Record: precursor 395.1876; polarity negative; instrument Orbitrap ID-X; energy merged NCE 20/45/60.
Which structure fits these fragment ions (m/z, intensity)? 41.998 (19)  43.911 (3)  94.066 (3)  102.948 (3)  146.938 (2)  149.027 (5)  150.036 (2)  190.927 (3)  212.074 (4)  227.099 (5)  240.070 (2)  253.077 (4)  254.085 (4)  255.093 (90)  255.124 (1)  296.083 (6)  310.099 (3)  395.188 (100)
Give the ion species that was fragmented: [M-H]-
Formula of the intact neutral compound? C22H25FN4O2
So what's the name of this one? Toceranib
Structure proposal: Cc1[nH]c(C=C2C(=O)Nc3ccc(F)cc32)c(C)c1C(=O)NCCN1CCCC1
